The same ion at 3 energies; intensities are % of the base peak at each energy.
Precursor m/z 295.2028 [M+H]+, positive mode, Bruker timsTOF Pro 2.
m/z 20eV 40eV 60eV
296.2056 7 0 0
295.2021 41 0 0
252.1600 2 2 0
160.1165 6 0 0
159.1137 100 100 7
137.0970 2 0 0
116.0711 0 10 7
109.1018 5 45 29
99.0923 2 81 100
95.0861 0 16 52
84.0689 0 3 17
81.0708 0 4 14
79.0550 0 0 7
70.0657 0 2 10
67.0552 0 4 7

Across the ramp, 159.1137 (C7H15N2O2+) is the base peak at the low end and 99.0923 (C5H11N2+) at the high end.
FORMULA	C16H26N2O3
NAME	methyl 2-[4-(2-{bicyclo[2.2.1]heptan-2-yl}acetyl)piperazin-1-yl]acetate
SMILES	COC(=O)CN1CCN(C(=O)CC2CC3CCC2C3)CC1
